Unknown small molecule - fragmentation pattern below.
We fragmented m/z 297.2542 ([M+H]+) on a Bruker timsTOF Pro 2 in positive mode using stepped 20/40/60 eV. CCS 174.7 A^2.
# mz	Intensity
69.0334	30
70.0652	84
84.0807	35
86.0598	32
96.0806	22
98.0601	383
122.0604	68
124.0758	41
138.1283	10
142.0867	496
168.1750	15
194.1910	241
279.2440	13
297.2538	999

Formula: C17H32N2O2
Smiles: CC(C)(C)C1CCCN(CC(O)CN2CCCC2=O)CC1
Name: 1-[3-(4-tert-butylazepan-1-yl)-2-hydroxypropyl]pyrrolidin-2-one
